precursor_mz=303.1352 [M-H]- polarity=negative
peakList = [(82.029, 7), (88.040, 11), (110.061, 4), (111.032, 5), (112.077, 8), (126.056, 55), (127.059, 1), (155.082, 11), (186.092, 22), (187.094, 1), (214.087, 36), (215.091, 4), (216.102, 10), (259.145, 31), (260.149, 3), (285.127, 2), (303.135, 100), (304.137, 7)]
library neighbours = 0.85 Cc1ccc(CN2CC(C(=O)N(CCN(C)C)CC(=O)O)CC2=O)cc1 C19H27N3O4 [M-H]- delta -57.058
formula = C16H20N2O4
fragments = 259.145 C15H19N2O2-; 214.087 C13H12NO2-; 186.092 C12H12NO-; 155.082 C7H11N2O2-; 126.056 C6H8NO2-
smiles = O=C(O)CN(C)C(=O)C1CC(=O)N(CCc2ccccc2)C1
instrument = Bruker timsTOF Pro 2
collision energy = 20 eV
ccs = 172.4
